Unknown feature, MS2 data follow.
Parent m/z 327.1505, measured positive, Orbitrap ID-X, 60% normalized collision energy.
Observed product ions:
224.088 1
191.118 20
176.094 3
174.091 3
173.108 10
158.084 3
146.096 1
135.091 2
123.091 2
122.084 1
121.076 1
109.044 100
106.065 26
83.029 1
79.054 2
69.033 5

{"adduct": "[M+H]+", "precursor_ion": "C19H20FN2O2+", "formula": "C19H19FN2O2", "groups": "amide, lactam, benzene ring, aryl fluoride", "smiles": "Cc1ccc(NC(=O)Cc2ccc(F)cc2)cc1N1CCCC1=O"}
